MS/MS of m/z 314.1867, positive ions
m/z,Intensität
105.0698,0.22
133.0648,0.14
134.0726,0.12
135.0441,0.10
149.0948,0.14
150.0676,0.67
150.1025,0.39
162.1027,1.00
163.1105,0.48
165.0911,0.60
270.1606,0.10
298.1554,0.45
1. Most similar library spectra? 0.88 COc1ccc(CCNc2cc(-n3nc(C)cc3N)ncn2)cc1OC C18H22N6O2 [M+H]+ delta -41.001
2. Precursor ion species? [M+H]+
3. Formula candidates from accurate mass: C10H25ClFN7O (+0.3 ppm), C9H25FN7O2P (+0.9 ppm), C18H23N3O2 (+1.3 ppm), C10H27N5O4S (+3.3 ppm); 14 CHNOPSFCl formulas within 5 ppm
4. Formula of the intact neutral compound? C18H23N3O2
5. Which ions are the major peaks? 165.0911 C10H13O2+; 162.1027 C9H12N3+; 150.0676 C9H10O2+
6. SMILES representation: COc1ccc(CCNc2nc(C)nc3c2CCC3)cc1OC
7. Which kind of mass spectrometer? Orbitrap ID-X
8. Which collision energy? 60% (normalized)
